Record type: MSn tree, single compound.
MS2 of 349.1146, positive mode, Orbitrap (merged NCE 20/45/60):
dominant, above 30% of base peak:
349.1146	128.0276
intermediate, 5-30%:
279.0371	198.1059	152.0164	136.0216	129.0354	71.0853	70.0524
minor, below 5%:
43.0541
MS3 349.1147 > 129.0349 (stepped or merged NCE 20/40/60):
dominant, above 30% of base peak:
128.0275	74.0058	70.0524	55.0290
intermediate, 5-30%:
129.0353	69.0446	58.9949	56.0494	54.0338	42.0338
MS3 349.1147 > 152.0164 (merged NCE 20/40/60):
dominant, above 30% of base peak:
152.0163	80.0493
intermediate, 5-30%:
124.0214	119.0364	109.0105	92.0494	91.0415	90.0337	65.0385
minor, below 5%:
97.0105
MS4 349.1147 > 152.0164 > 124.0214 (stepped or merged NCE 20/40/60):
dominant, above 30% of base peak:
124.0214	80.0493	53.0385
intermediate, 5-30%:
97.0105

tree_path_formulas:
C16H21N4OS2+ -(C12H14NOS)-> C4H7N3S+
C16H21N4OS2+ -(C9H15N3S)-> C7H6NOS+ -(CO)-> C6H6NS+
adduct	[M+H]+
formula	C16H20N4OS2
smiles	CC(C)CCSc1nnc(Cn2c(=O)sc3ccccc32)n1C
